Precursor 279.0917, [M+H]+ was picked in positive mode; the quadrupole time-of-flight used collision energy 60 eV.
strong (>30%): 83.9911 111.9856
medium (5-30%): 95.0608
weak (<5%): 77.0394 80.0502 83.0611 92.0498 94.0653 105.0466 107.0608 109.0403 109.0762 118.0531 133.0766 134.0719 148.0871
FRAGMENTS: 111.9856 C4H2NOS+; 95.0608 C5H7N2+; 83.9911 C3H2NS+
FORMULA: C12H14N4O2S
RDBE: 8
NAME: N-[(2R,3S)-2-(1-methyl-1H-pyrazol-4-yl)oxolan-3-yl]-1,3-thiazole-4-carboxamide
SMILES: C1COC(c2cnn(C)c2)C1NC(=O)c1cscn1
